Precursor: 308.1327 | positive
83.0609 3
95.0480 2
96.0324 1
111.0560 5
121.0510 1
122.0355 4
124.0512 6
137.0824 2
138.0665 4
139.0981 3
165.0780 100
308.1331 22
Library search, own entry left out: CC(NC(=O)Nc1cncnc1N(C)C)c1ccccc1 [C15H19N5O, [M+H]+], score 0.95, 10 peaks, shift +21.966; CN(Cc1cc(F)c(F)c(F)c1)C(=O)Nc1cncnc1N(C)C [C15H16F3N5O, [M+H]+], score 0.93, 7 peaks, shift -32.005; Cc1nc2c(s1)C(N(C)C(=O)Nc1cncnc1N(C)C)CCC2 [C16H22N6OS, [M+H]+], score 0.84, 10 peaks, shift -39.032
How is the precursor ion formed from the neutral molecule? [M+H]+
Monoisotopic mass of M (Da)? 307.1245
Which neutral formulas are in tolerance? C12H20F2N3O2P (-2.3 ppm), C14H15F2N5O (+3.1 ppm), C12H21NO8 (-4.2 ppm); 28 CHNOPSFCl formulas within 10 ppm
Formula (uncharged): C14H15F2N5O
Name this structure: 1-[(2,5-difluorophenyl)methyl]-3-[4-(dimethylamino)pyrimidin-5-yl]urea
Candidate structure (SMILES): c1c(F)ccc(F)c1CNC(=O)Nc1cncnc1N(C)C
MS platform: Bruker timsTOF Pro 2
CE: stepped 20/40/60 eV
CCS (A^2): 170.8
